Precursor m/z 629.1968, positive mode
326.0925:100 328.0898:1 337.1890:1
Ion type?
[2M+Na]+
What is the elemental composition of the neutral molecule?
C15H17N3O2S
Instrument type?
Bruker timsTOF Pro 2
CE:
20 eV
Collision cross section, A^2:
250.5
